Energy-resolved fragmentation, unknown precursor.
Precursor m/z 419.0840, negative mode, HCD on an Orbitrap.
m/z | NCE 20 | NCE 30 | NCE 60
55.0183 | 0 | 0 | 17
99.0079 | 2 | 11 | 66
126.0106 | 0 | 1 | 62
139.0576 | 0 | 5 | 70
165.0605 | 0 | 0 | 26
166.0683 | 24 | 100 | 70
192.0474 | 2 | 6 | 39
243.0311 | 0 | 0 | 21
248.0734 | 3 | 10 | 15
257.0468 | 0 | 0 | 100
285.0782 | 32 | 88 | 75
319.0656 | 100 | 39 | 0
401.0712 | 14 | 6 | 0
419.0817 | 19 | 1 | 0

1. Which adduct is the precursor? [M-H]-
2. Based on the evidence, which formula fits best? C20H21ClN2O4S
3. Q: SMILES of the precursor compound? CC1CCc2c(sc(NC(=O)CCC(=O)O)c2C(=O)Nc2ccc(Cl)cc2)C1
4. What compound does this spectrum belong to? 4-({3-[(4-chloroanilino)carbonyl]-6-methyl-4,5,6,7-tetrahydro-1-benzothien-2-yl}amino)-4-oxobutanoic acid
